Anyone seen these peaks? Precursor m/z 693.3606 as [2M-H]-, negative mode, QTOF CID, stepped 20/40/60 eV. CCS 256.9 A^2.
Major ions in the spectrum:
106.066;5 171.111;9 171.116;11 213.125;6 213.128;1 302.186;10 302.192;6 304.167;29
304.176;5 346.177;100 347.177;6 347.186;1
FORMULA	C18H25N3O4
SMILES	CC(=O)N(CC(=O)O)C1CCCN(C(=O)Cc2ccc(C)nc2)CC1
